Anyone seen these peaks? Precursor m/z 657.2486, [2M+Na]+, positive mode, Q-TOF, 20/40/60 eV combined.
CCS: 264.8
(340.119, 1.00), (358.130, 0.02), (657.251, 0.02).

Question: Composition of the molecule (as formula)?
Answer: C17H20ClN3O
